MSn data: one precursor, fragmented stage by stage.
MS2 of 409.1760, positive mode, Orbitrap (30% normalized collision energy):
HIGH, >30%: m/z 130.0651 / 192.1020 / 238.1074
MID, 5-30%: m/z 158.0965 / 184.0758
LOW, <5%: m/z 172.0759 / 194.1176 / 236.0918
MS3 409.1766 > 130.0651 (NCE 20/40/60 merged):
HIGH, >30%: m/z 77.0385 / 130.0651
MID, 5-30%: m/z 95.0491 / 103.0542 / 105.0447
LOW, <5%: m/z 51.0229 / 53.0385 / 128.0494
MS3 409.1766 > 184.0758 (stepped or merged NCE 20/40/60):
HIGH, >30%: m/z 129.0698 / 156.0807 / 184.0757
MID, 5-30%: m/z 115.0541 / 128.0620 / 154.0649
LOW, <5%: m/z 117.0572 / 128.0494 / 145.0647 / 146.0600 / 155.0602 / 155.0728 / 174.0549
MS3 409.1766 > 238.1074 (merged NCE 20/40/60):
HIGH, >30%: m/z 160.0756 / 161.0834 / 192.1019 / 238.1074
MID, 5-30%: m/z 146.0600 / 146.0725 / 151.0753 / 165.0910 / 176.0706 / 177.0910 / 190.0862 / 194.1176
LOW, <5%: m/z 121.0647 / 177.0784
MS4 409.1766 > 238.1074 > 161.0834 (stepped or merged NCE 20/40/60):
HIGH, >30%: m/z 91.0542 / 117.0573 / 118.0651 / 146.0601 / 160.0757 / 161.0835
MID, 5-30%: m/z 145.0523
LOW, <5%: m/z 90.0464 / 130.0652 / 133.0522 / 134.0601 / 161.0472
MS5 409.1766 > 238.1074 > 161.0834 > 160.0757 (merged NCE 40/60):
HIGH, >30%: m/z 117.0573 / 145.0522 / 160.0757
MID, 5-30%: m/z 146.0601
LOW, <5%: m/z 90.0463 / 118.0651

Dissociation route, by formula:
C23H25N2O5+ -(C14H17NO5)-> C9H8N+
C23H25N2O5+ -(C11H15NO4)-> C12H10NO+
C23H25N2O5+ -(C11H9NO)-> C12H16NO4+ -(C2H5O3)-> C10H11NO+ -(H)-> C10H10NO+
The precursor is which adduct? [M+H]+. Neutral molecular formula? C23H24N2O5. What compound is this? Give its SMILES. c1(OC)cc2c(cc1OC)CN(C(=O)CCc1c[nH]c3ccccc13)C(C(=O)O)C2.
